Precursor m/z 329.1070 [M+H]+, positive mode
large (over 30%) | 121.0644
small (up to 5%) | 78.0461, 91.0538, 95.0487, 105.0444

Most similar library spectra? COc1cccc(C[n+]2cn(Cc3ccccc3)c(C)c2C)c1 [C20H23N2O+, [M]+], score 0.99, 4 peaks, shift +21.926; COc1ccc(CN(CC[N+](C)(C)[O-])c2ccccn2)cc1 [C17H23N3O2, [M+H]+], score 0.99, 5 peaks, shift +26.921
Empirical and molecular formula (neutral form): C16H16N4O2S
Formula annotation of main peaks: 121.0644 C8H9O+; 91.0538 C7H7+
Which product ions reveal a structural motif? 121.0644 = methoxybenzyl, 91.0538 = benzyl/tropylium
Substructures: amide; methoxy; benzene ring; thiophene
In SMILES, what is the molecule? n1nc(CNC(=O)c2cccs2)cn1Cc1ccc(OC)cc1
MS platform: Orbitrap ID-X
Energy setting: NCE 60%
